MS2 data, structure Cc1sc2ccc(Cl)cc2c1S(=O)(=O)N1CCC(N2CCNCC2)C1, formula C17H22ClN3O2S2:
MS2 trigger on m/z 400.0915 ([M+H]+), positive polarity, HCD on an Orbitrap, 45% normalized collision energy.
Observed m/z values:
(44.0495 16)
(68.0493 14)
(69.0572 25)
(70.0650 12)
(87.0915 100)
(113.1071 14)
(125.1072 53)
(126.1024 12)
(127.1102 16)
(180.9873 36)
(196.9820 71)
(244.9491 73)
